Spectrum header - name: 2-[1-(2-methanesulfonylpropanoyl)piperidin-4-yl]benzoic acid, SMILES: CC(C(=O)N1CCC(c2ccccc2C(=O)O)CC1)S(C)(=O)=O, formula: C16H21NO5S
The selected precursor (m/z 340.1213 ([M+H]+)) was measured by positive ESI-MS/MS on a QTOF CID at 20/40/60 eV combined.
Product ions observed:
# STRONG, above 30% of base peak
188.1074 [C12H14NO+], 143.0860 [C11H11+]
# MEDIUM, 5-30%
117.0704 [C9H9+], 128.0626 [C10H8+], 340.1222 [C16H22NO5S+], 204.1021 [C12H14NO2+], 115.0548 [C9H7+], 190.0870 [C11H12NO2+]
